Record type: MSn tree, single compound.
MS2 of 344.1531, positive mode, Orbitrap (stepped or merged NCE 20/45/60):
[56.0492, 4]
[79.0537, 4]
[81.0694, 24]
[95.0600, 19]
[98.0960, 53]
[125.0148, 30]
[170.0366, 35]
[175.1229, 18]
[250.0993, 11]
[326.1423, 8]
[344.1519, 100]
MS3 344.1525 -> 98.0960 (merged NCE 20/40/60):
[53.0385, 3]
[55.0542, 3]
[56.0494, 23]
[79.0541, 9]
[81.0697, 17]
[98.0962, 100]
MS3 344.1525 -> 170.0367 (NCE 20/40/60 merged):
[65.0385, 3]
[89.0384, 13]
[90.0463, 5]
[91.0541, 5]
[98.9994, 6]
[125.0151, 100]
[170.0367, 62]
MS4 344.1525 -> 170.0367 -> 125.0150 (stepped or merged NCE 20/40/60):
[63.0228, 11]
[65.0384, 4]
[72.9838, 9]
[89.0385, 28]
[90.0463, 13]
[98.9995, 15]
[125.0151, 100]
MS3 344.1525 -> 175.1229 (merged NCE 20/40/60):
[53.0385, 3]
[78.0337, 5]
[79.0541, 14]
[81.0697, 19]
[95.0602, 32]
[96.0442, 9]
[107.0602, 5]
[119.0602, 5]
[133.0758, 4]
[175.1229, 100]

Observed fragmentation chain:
C17H22N5OS+ -(C11H10N4OS)-> C6H12N+
C17H22N5OS+ -(C6H7N3OS)-> C11H15N2+
Question: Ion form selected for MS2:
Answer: [M+NH4]+
Question: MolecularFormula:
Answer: C17H18N4OS
Question: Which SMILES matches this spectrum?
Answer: N#Cc1cccnc1N1CCC(CNC(=O)c2cccs2)CC1
